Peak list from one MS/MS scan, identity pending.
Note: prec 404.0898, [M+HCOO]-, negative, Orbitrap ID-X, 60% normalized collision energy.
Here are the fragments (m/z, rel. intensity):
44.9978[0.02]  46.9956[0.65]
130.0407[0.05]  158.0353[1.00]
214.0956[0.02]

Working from [M+HCOO]-: M = 404.0898 - 44.9982 = 359.0916 Da.
Accurate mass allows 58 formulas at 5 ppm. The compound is C15H16F3N3O2S (+0.2 ppm, 8 rings plus double bonds).
Assigned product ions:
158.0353 C8H4N3O-, loss of C8H13F3O3S
130.0407 C7H4N3-, loss of C9H13F3O4S
46.9956 CH3S-, loss of C15H14F3N3O4
Observed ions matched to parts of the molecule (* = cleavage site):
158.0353 *Nc1ccc(-c2noc(*)n2)cc1
This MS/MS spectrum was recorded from CSCC(C)(C)C(=O)Nc1ccc(-c2noc(C(F)(F)F)n2)cc1, which has the formula C15H16F3N3O2S.
